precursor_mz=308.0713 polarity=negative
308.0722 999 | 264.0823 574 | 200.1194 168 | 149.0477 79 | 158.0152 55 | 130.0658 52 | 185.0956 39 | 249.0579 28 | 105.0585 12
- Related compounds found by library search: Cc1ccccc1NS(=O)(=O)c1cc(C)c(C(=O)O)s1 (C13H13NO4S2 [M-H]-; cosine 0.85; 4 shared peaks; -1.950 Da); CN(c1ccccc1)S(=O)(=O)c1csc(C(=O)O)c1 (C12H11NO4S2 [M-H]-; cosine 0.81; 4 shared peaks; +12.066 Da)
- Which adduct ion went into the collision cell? [M-H]-
- Possible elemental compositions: C13H15N3O4S (+0.8 ppm), C8H16ClN7O2S (+3.6 ppm), C14H8FN7O (+3.7 ppm), C14H16FN3S2 (+5.2 ppm), C13H12FN3O5 (+8.0 ppm); 56 CHNOPSFCl formulas within 10 ppm
- What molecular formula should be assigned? C13H15N3O4S
- Identify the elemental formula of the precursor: C13H14N3O4S-
- Structure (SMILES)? Cc1cc(NS(=O)(=O)c2cn(C)c(C)n2)ccc1C(=O)O
- Which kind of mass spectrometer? Bruker timsTOF Pro 2
- CE: 20 eV
- CCS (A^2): 164.5
